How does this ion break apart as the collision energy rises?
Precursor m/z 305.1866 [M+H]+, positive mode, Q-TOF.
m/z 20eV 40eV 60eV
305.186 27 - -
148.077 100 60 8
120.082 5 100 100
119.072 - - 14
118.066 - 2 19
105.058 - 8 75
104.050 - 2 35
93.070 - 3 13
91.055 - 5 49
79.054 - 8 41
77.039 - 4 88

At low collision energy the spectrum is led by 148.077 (C9H10NO+); at high energy, 120.082 (C8H10N+) takes over.
FRAGMENTS: 148.077 C9H10NO+; 120.082 C8H10N+; 118.066 C8H8N+; 105.058 C7H7N+; 104.050 C7H6N+; 93.070 C7H9+; 91.055 C7H7+; 79.054 C6H7+
FORMULA: C17H24N2O3
SMILES: C1C(C2CCCO2)OCCN1C(=O)c1cccc(N(C)C)c1
